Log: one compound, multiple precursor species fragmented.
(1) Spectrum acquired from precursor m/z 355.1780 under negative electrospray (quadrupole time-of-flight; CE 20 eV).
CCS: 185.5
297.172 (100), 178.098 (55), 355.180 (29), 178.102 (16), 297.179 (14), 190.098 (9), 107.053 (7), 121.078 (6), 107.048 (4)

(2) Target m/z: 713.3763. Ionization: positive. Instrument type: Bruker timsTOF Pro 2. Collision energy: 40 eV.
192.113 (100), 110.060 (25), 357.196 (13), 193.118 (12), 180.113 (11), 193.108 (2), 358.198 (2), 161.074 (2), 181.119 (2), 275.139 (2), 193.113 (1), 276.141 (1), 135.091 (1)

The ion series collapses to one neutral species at 356.1853 from 355.1780 as [M-H]-; 356.1845 from 713.3763 as [2M+H]+.
formula: C19H24N4O3
fragments: from the [M-H]- precursor, 121.078 C7H9N2-; 107.053 C7H7O-
smiles: Cc1ccc(OCC(=O)NCC2CC(=O)N(C)C2c2cnn(C)c2)cc1
name: N-{[(2R,3S)-1-methyl-2-(1-methyl-1H-pyrazol-4-yl)-5-oxopyrrolidin-3-yl]methyl}-2-(4-methylphenoxy)acetamide
